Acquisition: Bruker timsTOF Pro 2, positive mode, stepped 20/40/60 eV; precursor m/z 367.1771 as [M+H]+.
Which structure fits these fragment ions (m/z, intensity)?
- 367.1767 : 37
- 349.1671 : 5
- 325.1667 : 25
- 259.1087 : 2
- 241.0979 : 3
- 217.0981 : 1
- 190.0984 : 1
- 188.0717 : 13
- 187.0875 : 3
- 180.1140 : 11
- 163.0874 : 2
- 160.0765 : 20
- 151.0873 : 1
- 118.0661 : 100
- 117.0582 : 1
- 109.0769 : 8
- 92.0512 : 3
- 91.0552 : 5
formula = C20H22N4O3
smiles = c1ncccc1CNC(=O)CCNC(=O)C1Cc2ccccc2N1C(C)=O
